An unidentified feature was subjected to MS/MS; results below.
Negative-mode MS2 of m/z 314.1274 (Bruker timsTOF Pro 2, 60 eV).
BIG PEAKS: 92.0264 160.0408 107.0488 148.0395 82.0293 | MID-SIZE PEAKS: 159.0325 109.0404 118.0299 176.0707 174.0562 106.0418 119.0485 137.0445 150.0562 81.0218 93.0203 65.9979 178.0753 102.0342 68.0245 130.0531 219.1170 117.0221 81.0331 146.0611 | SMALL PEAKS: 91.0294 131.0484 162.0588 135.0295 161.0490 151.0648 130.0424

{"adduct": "[M-H]-", "formula": "C15H17N5O3", "smiles": "COc1cccc(C(=O)N2CCN(C(=O)c3c[nH]nn3)CC2)c1"}
